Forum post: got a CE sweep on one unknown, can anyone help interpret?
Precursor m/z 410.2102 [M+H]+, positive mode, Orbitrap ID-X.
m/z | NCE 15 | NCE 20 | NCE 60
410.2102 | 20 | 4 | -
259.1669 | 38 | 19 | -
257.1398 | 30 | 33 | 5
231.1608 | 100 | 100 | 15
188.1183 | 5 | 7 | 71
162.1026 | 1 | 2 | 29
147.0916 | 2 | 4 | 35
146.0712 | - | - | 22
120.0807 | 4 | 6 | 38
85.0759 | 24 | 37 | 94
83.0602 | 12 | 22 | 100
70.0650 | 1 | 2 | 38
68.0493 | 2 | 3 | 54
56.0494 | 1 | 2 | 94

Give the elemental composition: C21H24FN7O. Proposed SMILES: CCc1cccc(-n2nnnc2N2CCN(C(=O)Nc3ccc(C)c(F)c3)CC2)c1. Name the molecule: 4-[1-(3-ETHYLPHENYL)-1H-1,2,3,4-TETRAZOL-5-YL]-N-(3-FLUORO-4-METHYLPHENYL)PIPERAZINE-1-CARBOXAMIDE.
